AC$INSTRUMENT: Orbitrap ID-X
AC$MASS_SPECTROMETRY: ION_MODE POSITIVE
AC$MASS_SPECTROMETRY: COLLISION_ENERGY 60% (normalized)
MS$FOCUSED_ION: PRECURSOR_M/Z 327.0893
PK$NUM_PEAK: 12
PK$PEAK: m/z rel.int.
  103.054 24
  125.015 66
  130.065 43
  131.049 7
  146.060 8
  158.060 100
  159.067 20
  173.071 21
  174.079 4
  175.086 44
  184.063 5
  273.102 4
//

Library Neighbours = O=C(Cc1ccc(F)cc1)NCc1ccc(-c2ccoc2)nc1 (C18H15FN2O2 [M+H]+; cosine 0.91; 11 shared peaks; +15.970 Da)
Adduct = [M+H]+
Formula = C18H15ClN2O2
Smiles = c1ccc(Cl)c(CC(=O)NCc2cncc(-c3ccco3)c2)c1
